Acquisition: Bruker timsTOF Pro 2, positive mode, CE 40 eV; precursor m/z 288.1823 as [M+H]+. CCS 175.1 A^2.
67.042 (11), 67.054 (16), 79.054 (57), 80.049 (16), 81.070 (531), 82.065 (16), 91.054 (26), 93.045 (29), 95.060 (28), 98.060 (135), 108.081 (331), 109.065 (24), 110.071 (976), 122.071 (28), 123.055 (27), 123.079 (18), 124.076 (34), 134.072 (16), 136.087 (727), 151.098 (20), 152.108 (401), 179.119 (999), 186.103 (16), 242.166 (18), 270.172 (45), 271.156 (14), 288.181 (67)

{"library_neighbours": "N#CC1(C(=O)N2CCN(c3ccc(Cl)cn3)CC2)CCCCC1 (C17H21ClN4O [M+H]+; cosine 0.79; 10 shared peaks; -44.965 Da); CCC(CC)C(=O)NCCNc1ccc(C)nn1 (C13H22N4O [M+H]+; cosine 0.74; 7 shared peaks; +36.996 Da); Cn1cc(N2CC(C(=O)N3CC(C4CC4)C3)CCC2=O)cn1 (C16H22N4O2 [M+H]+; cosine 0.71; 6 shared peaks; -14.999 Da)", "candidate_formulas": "C15H21N5O (+1.4 ppm), C13H26N3O2P (-4.3 ppm), C14H26ClN3O (-4.9 ppm), C10H21F4N5 (+6.0 ppm), C14H25NO5 (+6.1 ppm); 9 CHNOPSFCl formulas within 10 ppm", "formula": "C15H21N5O", "fragments": "179.119 C10H15N2O+; 152.108 C9H14NO+; 136.087 C7H10N3+; 110.071 C5H8N3+; 81.070 C6H9+", "rdbe": "8", "smiles": "N(CCNc1ccc(C)nn1)C(=O)C1(C#N)CCCCC1"}
